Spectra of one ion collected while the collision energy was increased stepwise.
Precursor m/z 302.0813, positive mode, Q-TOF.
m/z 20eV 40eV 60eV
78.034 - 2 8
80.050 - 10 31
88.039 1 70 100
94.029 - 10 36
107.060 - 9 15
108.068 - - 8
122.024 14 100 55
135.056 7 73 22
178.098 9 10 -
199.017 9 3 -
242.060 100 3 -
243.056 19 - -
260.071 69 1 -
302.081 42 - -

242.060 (C9H12N3O3S+) is most intense at low collision energy but is overtaken by 88.039 (C3H6NO2+) at high collision energy.
Which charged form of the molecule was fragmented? [M+H]+. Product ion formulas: 260.071 C9H14N3O4S+, 242.060 C9H12N3O3S+, 135.056 C7H7N2O+, 107.060 C6H7N2+, 94.029 C5H4NO+, 88.039 C3H6NO2+, 80.050 C5H6N+. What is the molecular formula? C11H15N3O5S. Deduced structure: C(=O)(NCCOC(C)=O)c1ccc(S(=O)(=O)NC)nc1.
